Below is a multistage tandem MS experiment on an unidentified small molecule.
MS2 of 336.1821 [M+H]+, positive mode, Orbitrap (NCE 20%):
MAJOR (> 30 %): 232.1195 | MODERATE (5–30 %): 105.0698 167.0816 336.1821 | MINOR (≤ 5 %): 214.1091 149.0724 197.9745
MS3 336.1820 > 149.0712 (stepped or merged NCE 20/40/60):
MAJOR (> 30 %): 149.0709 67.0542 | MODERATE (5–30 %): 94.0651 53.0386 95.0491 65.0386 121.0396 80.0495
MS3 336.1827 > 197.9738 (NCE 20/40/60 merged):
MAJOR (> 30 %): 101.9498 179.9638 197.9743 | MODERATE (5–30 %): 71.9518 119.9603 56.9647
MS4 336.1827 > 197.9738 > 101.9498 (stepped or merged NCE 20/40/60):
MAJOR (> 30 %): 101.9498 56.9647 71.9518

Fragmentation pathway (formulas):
C19H22N5O+ -(C11H13N3)-> C8H9N2O+
formula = C19H21N5O
smiles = CC(c1ccccc1)n1ccc(NC(=O)c2n[nH]c3c2CCCC3)n1
